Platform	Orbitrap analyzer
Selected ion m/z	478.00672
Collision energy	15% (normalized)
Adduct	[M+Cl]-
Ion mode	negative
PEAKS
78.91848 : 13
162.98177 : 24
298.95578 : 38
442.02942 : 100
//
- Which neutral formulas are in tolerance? C12H16Cl2F5N5OS (+0.1 ppm), C20H15Cl2N5OS (-0.3 ppm), C12H12F3N5O8S (+3.3 ppm), C21H10ClN7OS (+3.9 ppm), C20H12Cl2FN5O2 (+4.8 ppm); 163 CHNOPSFCl formulas within 5 ppm
- Give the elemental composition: C20H15Cl2N5OS
- NEUTRAL_LOSSES: ClH (hydrogen chloride) to 442.02942
- In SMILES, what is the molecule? n1nc(-c2ccc(Cl)c(Cl)c2)n(N)c1SCC(=O)Nc1ccc2ccccc2c1
